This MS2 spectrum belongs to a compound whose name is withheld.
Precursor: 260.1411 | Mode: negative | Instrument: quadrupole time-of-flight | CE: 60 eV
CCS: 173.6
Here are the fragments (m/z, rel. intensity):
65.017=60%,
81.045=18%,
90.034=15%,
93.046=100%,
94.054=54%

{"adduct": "[M-H]-", "formula": "C14H19N3O2", "groups": "amide; furan; pyrazole", "smiles": "Cc1ccc(C(C)NC(=O)c2cc(C(C)C)[nH]n2)o1", "name": "N-[1-(5-methylfuran-2-yl)ethyl]-5-(propan-2-yl)-1H-pyrazole-3-carboxamide"}
